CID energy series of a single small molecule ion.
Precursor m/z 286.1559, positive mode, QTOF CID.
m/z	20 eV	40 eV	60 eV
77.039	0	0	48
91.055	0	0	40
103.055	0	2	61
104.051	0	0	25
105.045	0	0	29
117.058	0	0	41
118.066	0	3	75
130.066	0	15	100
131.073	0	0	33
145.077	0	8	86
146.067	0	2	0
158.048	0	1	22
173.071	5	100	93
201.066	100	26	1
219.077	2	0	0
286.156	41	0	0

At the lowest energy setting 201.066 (C11H9N2O2+) is the base peak; at the highest, 130.066 (C9H8N+) is.
How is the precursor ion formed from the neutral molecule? [M+H]+. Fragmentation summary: 201.066 C11H9N2O2+; 173.071 C10H9N2O+; 158.048 C9H6N2O+; 145.077 C9H9N2+; 130.066 C9H8N+; 118.066 C8H8N+; 117.058 C8H7N+; 104.051 C7H6N+. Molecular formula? C16H19N3O2. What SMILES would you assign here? Cc1c[nH]c(=O)n1-c1cccc(C(=O)N2CCCCC2)c1.
